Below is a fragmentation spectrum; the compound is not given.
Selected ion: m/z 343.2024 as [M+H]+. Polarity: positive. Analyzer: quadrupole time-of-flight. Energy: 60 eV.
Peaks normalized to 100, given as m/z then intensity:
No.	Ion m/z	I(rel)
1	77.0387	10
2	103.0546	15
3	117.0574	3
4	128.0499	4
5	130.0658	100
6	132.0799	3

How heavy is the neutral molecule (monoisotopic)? 342.1943. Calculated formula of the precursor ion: C20H27N2O3+. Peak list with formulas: 130.0658 C9H8N+; 103.0546 C8H7+; 77.0387 C6H5+. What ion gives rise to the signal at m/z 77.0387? C6H5+. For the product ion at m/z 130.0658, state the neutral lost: C11H19NO3. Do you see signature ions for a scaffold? 77.0387 = phenyl. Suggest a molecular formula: C20H26N2O3. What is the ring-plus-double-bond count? 9. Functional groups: amide; alcohol; benzene ring; indole; piperidine. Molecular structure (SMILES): c1cccc2ccn(CC(=O)N3CCC4(CC3)C(O)CC4OCC)c12. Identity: 1-{1-ethoxy-3-hydroxy-7-azaspiro[3.5]nonan-7-yl}-2-(1H-indol-1-yl)ethan-1-one.
